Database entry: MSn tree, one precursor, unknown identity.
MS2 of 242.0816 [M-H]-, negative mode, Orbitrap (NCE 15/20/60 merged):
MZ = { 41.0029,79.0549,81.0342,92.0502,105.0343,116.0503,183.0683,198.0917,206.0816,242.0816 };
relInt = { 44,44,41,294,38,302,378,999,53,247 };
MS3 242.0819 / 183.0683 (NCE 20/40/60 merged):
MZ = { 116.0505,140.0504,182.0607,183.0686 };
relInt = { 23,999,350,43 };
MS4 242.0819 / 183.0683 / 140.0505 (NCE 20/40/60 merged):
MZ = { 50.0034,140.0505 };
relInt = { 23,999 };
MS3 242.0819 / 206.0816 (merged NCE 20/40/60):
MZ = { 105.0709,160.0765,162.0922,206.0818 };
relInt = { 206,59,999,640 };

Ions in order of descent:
C14H12NO3-, minus C2H3O2 gives C12H9NO-, minus C2H3O gives C10H6N-
C14H12NO3-, minus C3 gives C11H12NO3-
FORMULA: C14H13NO3
SMILES: c1(C)cc(=O)n(-c2ccccc2)c(C)c1C(=O)O
